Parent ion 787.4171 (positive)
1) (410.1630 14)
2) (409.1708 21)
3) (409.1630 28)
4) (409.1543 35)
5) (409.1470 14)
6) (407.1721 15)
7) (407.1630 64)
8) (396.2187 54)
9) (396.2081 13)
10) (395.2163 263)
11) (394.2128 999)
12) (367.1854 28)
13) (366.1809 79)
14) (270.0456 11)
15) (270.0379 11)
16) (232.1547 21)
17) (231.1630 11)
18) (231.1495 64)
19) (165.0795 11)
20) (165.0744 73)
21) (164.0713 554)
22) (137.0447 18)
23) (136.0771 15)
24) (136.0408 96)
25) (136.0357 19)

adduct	[2M+H]+
formula	C23H27N3O3
fragments	394.2128 C23H28N3O3+; 164.0713 C9H10NO2+; 136.0408 C7H6NO2+
smiles	CCOc1nc(C)ccc1C(=O)N1CCC(c2c[nH]c3ccc(OC)cc23)CC1
instrument	Bruker timsTOF Pro 2
collision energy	20/40/60 eV combined
ccs	290.5
